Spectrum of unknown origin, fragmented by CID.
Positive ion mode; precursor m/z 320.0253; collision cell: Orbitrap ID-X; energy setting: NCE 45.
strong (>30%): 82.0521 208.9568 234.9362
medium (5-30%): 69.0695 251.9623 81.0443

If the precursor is [M+H]+, then M = 320.0253 - 1.0073 = 319.0180 Da.
Elemental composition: C10H14IN3O, -0.4 ppm, RDBE 5.
Main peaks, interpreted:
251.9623 C5H7IN3O+, loss of C5H8
234.9362 C5H4IN2O+, loss of C5H11N
208.9568 C4H6IN2+, loss of C6H9NO
82.0521 C4H6N2+, loss of C6H9INO
81.0443 C4H5N2+, loss of C6H10INO
69.0695 C5H9+, loss of C5H6IN3O
All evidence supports C10H14IN3O with the connectivity Cn1ncc(I)c1C(=O)NC1CCCC1.
